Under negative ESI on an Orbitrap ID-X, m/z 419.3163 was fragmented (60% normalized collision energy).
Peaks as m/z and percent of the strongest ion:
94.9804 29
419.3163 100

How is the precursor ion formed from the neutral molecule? [M-H]-. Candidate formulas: C24H46F2OS (-0.4 ppm), C26H44O4 (-0.9 ppm), C19H44N6O2S (-2.5 ppm), C27H40N4 (-4.1 ppm), C24H43F3O2 (+4.9 ppm); 11 CHNOPSFCl formulas within 5 ppm. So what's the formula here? C26H44O4.
